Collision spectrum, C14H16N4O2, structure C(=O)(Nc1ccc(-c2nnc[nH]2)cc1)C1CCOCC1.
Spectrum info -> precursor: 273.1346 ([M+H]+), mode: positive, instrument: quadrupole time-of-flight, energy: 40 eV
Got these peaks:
strong (>30%): 161.0830 [C8H9N4+]
medium (5-30%): 119.0610 134.0720 159.0672 [C8H7N4+] 187.0624 [C9H7N4O+]
weak (<5%): 135.0561 273.1355 [C14H17N4O2+]
Ion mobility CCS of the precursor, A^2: 173.8
